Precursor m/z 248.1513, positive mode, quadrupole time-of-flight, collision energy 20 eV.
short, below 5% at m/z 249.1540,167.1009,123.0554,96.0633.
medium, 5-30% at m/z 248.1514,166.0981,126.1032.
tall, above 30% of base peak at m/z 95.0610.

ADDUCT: [M+H]+
FORMULA: C12H17N5O
GROUPS: amide; imidazole; pyrazole
SMILES: Cc1cnn(CC(=O)N(C)Cc2nccn2C)c1
